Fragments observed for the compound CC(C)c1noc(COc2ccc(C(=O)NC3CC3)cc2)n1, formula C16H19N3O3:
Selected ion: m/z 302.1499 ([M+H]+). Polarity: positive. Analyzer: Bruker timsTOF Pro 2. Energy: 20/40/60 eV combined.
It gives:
**Low abundance** 125.072 [C6H9N2O+]
**Less abundant** 83.025 [C3H3N2O+]	93.034 [C6H5O+]	203.045 [C10H7N2O3+]
**Abundant** 121.029 [C7H5O2+]	245.093 [C13H13N2O3+]
